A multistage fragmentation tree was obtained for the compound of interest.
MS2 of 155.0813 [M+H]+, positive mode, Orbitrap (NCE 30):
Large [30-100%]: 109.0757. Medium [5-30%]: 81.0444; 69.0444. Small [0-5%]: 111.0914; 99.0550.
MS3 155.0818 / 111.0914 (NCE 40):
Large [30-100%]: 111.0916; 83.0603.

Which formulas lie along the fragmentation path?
C7H11N2O2+, minus CO2 gives C6H11N2+
Question: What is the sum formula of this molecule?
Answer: C7H10N2O2
Question: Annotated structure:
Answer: CCC(C(=O)O)n1cccn1
Question: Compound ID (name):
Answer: 2-(1H-pyrazol-1-yl)butanoic acid
